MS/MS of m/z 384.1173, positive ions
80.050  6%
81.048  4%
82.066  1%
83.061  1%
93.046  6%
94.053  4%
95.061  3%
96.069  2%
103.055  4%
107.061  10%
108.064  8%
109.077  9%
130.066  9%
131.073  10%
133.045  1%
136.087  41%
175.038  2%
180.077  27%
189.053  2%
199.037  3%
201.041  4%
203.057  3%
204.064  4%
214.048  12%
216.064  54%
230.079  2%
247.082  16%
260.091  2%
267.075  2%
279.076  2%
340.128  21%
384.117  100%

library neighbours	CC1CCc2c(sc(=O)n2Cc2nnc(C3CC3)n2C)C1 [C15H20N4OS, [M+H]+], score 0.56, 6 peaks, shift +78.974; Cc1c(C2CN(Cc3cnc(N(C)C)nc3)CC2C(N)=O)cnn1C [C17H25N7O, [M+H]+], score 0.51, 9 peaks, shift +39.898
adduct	[M+H]+
neutral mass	383.1093
formula	C17H16F3N3O4
precursor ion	C17H17F3N3O4+
fragments	340.128 C16H17F3N3O2+; 247.082 C11H12F3NO2+; 216.064 C10H9F3NO+; 214.048 C10H7F3NO+; 201.041 C9H6F3NO+; 180.077 C8H10N3O2+; 136.087 C7H10N3+; 131.073 C9H9N+
smiles	O=C(O)c1cnc(CN2CCOC(c3cccc(OC(F)(F)F)c3)C2)cn1
name	5-({2-[3-(trifluoromethoxy)phenyl]morpholin-4-yl}methyl)pyrazine-2-carboxylic acid
instrument	Bruker timsTOF Pro 2
collision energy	20/40/60 eV combined
ccs	194.1
